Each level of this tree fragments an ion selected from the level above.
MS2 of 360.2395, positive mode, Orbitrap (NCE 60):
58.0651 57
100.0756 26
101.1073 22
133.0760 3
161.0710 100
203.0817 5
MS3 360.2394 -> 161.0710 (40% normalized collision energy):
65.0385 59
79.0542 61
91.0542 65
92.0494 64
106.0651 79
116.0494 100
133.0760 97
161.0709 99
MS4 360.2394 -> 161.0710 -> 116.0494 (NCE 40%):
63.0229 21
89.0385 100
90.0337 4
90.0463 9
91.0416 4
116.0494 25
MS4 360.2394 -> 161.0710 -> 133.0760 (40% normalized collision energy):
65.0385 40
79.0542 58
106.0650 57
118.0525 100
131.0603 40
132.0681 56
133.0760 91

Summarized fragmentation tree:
C19H30N5O2+ -(C10H21N3O)-> C9H9N2O+ -(CH3NO)-> C8H6N+
C19H30N5O2+ -(C10H21N3O)-> C9H9N2O+ -(CO)-> C8H9N2+
Ion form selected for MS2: [M+H]+. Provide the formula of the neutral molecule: C19H29N5O2. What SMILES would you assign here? Cc1[nH]c(=O)c(C#N)c(C)c1CCC(=O)NCC(C)N1CCN(C)CC1.
